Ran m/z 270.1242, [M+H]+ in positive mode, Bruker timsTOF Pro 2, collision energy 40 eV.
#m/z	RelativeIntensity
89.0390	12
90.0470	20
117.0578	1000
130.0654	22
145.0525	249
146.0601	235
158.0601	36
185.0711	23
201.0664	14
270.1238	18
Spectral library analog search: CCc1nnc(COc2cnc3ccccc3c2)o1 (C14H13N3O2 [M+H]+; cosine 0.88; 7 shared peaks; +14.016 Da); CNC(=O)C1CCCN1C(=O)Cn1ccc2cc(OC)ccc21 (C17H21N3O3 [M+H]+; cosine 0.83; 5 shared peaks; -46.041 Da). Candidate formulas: C15H15N3O2 (+1.8 ppm), C10H16ClN7 (+5.0 ppm), C9H17F2N3O4 (-6.6 ppm), C8H20FN5S2 (+9.3 ppm); 19 CHNOPSFCl formulas within 10 ppm. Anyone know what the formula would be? C15H15N3O2. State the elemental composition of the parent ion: C15H16N3O2+. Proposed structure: CCCc1nc(COc2ccc3ncccc3c2)no1.
